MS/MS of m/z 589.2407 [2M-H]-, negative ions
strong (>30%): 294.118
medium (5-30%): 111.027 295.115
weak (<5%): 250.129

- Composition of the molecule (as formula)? C15H21NO3S
- Major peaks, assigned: 294.118 C15H20NO3S-, 111.027 C6H7S-
- Molecular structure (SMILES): CCc1ccsc1C(=O)N1CCCC(CCC(=O)O)C1
- Which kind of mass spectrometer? Bruker timsTOF Pro 2
- CE: 40 eV
- Collision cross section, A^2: 238.7
